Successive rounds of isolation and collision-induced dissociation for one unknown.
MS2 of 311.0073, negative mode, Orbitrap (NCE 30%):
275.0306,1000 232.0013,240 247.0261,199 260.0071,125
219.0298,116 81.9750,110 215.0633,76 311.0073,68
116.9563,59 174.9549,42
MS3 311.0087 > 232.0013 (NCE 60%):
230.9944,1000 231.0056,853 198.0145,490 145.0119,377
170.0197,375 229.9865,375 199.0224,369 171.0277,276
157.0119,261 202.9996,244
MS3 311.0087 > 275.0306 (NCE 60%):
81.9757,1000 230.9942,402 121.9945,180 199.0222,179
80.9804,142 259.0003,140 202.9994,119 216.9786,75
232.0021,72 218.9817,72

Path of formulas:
C13H12ClN2OS2- -(ClH)-> C13H11N2OS2-
adduct	[M-H]-
formula	C13H13ClN2OS2
name	N'-[(5-chloro-2-thienyl)methylene]-4-ethyl-5-methyl-3-thiophenecarbohydrazide
smiles	O=C(NN=Cc1ccc(Cl)s1)c1csc(C)c1CC
